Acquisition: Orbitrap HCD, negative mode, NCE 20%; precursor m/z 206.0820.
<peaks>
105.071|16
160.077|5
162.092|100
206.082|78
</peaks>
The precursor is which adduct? [M-H]-
Which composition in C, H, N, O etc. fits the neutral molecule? C11H13NO3
Q: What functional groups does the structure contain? carboxylic acid, amide, benzene ring
Putative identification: 3,5-dimethylbenzoic acid glycine
Compound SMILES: Cc1cc(C)cc(C(=O)NCC(=O)O)c1
